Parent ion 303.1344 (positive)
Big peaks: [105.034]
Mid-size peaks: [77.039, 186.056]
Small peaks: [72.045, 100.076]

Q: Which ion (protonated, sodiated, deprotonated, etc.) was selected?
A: [M+H]+
Q: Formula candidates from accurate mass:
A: C16H18N2O4 (+1.5 ppm), C13H22ClF3O2 (+3.6 ppm), C11H19ClN6O2 (+4.4 ppm), C15H23ClO4 (-4.5 ppm); 41 CHNOPSFCl formulas within 10 ppm
Q: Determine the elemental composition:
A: C16H18N2O4
Q: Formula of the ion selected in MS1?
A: C16H19N2O4+
Q: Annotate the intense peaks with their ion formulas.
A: 186.056 C11H8NO2+, 100.076 C5H10NO+, 77.039 C6H5+
Q: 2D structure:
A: Cc1noc(-c2ccccc2)c1C(=O)OCCC(=O)N(C)C
Q: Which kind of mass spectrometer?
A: Bruker timsTOF Pro 2
Q: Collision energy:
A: 40 eV
Q: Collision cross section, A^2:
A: 173.0
